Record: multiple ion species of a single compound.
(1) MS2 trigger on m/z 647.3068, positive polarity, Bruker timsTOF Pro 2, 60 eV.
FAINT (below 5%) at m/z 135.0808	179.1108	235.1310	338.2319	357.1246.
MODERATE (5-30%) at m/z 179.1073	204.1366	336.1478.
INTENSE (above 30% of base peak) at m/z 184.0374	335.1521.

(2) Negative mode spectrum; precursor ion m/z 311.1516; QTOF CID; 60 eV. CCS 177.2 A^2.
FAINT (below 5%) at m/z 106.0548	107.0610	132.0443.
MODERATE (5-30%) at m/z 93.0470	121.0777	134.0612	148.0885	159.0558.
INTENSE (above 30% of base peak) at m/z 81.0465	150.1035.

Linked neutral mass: 312.1588 from 647.3068 as [2M+Na]+, 312.1589 from 311.1516 as [M-H]-
1. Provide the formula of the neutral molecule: C17H20N4O2
2. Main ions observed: from the [2M+Na]+ precursor, 184.0374 C9H7NNaO2+
3. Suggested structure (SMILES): O=C(c1ccc(C2CC2)nc1O)N1CCCC(c2ccn[nH]2)C1
